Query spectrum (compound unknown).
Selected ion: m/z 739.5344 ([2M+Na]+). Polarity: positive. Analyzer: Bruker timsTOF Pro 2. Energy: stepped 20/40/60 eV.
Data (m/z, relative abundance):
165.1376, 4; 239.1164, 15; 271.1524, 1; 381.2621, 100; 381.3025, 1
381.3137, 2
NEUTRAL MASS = 358.2733
PRECURSOR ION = C42H68N8NaO2+
FRAGMENTS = 381.2621 C21H34N4NaO+, 239.1164 C13H16N2NaO+, 165.1376 C10H17N2+
FORMULA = C21H34N4O
RDBE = 7
GROUPS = tertiary amine; urea; benzene ring; piperidine; pyrrolidine
SMILES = CC1CC(N(C)C(=O)NCC2CCCN2Cc2ccccc2)CCN1C
